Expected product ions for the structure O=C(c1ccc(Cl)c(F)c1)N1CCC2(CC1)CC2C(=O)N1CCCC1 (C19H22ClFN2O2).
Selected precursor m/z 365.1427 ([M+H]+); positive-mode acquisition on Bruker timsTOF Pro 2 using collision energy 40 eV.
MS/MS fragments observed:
m/z (Th)	Rel. Int.
72.082	6.7
93.071	2.4
121.066	5.9
128.991	6.2
156.986	100.0
Collision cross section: 184.8
